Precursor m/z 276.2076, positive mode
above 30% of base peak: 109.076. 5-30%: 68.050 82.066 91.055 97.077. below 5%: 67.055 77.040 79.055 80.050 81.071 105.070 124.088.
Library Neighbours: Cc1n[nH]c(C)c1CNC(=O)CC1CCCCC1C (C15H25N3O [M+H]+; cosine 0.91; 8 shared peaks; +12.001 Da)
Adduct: [M+H]+
Candidate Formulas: C16H25N3O (+2.0 ppm), C13H26FN3O2 (-2.1 ppm), C9H22FN9 (+7.6 ppm); 5 CHNOPSFCl formulas within 10 ppm
Formula: C16H25N3O
Precursor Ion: C16H26N3O+
Fragments: 109.076 C6H9N2+, 97.077 C5H9N2+, 91.055 C7H7+, 82.066 C5H8N+, 68.050 C4H6N+
Groups: amide; pyrazole
Smiles: c1(CNC(=O)C2CC2C2CCCCC2)c(C)n[nH]c1C
Instrument: Bruker timsTOF Pro 2
Collision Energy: 60 eV
Ccs: 180.4
